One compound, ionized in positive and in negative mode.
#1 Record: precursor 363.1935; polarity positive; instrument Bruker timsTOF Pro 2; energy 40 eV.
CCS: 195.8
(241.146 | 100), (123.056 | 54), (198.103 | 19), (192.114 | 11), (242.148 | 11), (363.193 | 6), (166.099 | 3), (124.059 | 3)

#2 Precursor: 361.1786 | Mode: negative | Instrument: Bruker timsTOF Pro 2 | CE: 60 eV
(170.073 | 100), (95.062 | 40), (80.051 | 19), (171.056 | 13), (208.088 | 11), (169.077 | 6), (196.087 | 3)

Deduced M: 362.1862 from 363.1935 as [M+H]+, 362.1859 from 361.1786 as [M-H]-.
{"formula": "C20H22N6O", "fragments": "from the [M+H]+ precursor, 241.146 C14H17N4+, 198.103 C12H12N3+, 192.114 C10H14N3O+, 123.056 C6H7N2O+", "smiles": "c1(C)[nH]nc(C(=O)N2CCN(c3ccnc(-c4ccccc4)n3)CC2)c1C"}
